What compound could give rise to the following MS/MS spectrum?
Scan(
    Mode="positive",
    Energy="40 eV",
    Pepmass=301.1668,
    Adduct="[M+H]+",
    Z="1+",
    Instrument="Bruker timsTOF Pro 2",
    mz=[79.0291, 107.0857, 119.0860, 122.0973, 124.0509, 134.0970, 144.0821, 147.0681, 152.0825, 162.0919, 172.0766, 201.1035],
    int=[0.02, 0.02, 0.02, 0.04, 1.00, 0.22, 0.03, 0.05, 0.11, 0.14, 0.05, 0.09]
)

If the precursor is [M+H]+, then M = 301.1668 - 1.0073 = 300.1595 Da.
Taking C16H20N4O2 from the 25 candidates at 10 ppm (+3.0 ppm error, RDBE 9).
Key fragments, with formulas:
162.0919 C10H12NO+, loss of C6H9N3O
152.0825 C7H10N3O+, loss of C9H11NO
147.0681 C7H7N4+, loss of C9H14O2
144.0821 C10H10N+, loss of C6H11N3O2
134.0970 C9H12N+, loss of C7H9N3O2
124.0509 C5H6N3O+, loss of C11H15NO
122.0973 C8H12N+, loss of C8H9N3O2
So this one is N-(2,6-dimethylphenyl)-2-[(6-ethoxypyrimidin-4-yl)amino]acetamide, C16H20N4O2, with SMILES CCOc1cc(NCC(=O)Nc2c(C)cccc2C)ncn1.
